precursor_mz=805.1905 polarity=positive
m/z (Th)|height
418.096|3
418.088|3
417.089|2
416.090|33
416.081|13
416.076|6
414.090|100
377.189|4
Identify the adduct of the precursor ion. [2M+Na]+. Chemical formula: C20H22ClNO3S. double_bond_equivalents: 10. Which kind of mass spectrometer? Bruker timsTOF Pro 2. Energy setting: 40 eV. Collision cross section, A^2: 276.5.
